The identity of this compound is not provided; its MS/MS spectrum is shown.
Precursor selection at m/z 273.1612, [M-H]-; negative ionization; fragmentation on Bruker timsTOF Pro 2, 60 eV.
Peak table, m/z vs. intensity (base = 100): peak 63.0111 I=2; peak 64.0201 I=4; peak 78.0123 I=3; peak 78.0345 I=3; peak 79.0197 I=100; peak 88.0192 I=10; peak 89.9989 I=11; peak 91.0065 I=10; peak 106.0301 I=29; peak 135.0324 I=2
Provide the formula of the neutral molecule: C16H22N2O2. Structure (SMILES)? CCC1CCC(CNC(=O)c2cc(C#N)oc2C)CC1.
